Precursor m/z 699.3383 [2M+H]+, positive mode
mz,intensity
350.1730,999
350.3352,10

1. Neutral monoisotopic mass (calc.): 349.1651
2. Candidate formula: C18H19N7O
3. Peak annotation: 350.1730 C18H20N7O+
4. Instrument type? Bruker timsTOF Pro 2
5. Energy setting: 40 eV
6. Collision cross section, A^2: 277.6
